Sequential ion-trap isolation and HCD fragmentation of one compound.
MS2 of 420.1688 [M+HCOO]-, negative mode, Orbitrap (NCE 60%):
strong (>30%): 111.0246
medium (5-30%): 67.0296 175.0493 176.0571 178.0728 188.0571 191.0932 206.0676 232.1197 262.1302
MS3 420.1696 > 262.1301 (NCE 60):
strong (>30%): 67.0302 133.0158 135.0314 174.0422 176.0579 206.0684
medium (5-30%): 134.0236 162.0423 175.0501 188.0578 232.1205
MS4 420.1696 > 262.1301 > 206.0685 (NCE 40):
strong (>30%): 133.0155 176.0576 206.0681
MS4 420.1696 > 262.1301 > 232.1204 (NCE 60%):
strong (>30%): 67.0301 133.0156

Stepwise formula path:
C19H23FN5O5- -(C7H7FO3)-> C12H16N5O2- -(C4H8)-> C8H8N5O2-
C19H23FN5O5- -(C7H7FO3)-> C12H16N5O2- -(CH2O)-> C11H14N5O-
{"formula": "C18H22FN5O3", "smiles": "CC(C)(C)n1ncc2c(=O)[nH]c(NCC(O)COc3ccc(F)cc3)nc21"}
